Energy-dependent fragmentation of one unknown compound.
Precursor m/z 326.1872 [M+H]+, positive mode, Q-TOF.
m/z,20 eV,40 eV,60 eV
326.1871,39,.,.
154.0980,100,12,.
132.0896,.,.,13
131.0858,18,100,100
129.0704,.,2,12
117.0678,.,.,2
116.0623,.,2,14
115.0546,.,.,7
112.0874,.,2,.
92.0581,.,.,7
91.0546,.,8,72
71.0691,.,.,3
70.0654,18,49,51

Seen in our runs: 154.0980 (C7H12N3O+) tops the low-energy scan, 131.0858 (C10H11+) tops the high-energy scan.
1. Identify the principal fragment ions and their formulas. 154.0980 C7H12N3O+; 131.0858 C10H11+; 129.0704 C10H9+; 116.0623 C9H8+; 91.0546 C7H7+; 70.0654 C4H8N+
2. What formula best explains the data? C19H23N3O2
3. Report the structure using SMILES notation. Cc1nc(C2CCCN2C(=O)CC2CCCc3ccccc32)no1
